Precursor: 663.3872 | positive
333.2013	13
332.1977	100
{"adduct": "[2M+H]+", "neutral_mass": "331.1896", "formula": "C18H25N3O3", "precursor_ion": "C36H51N6O6+", "fragments": "332.1977 C18H26N3O3+", "instrument": "Bruker timsTOF Pro 2", "collision_energy": "20 eV", "ccs": "263.5"}
